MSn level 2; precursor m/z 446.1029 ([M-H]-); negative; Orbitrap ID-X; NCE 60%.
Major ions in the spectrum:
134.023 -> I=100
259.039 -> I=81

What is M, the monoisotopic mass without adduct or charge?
447.1098
Deduce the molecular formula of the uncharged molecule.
C23H18ClN5O3
Label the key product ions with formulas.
259.039 C12H8ClN4O-
Detected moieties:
amide, benzene ring, furan, pyrazole, pyrimidine, aryl chloride
Connectivity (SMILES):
O=C(NCCn1ncc2c(=O)n(Cc3cccc(Cl)c3)cnc21)c1cc2ccccc2o1
